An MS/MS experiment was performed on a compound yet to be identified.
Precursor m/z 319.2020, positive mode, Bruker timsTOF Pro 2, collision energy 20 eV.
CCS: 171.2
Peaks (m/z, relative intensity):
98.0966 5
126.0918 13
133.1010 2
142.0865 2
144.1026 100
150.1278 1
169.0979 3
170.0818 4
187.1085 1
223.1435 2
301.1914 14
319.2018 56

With [M+H]+ as the ion type, we get M = 319.2020 - 1.0073 = 318.1947.
Even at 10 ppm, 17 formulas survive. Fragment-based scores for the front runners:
C18H26N2O3 +1.2 ppm, 100%
C15H27FN2O4 -2.4 ppm, 98%
C12H27N6O2P +4.4 ppm, 96%
C11H23FN8O2 +6.0 ppm, 96%
Coverage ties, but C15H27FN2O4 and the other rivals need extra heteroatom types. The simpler C18H26N2O3 is right (+1.2 ppm; RDBE 7).
Peak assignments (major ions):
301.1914 C18H25N2O2+, loss of water (H2O)
170.0818 C8H12NO3+, loss of C10H15N
144.1026 C7H14NO2+, loss of C11H13NO
126.0918 C7H12NO+, loss of C11H15NO2
98.0966 C6H12N+, loss of C12H15NO3
Verdict: CC1CC(C(=O)O)CN(C(=O)NCC(C)(C)c2ccccc2)C1 (formula C18H26N2O3).
